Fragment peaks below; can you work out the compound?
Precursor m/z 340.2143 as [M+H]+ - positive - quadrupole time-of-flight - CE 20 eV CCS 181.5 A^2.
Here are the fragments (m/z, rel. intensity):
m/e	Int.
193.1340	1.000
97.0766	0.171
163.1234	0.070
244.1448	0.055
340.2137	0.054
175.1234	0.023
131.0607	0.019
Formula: C19H25N5O
Smiles: CCn1ccnc1C(NCc1ccc2cn[nH]c2c1)C1CCOCC1
